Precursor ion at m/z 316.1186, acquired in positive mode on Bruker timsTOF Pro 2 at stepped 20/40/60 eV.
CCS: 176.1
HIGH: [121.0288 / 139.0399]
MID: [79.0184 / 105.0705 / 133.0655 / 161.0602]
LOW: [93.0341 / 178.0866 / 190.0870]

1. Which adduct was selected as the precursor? [M+H]+
2. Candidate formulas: C17H17NO5 (+2.1 ppm), C11H19F2NO7 (-5.2 ppm), C11H26NO3PS2 (+6.8 ppm), C10H22FN3O3S2 (+8.4 ppm); 44 CHNOPSFCl formulas within 10 ppm
3. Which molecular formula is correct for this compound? C17H17NO5
4. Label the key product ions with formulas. 190.0870 C11H12NO2+, 161.0602 C10H9O2+, 139.0399 C7H7O3+, 133.0655 C9H9O+, 121.0288 C7H5O2+, 105.0705 C8H9+, 93.0341 C6H5O+, 79.0184 C5H3O+
5. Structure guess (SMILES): Cc1oc(CNC(=O)C2COc3ccccc3C2)cc1C(=O)O
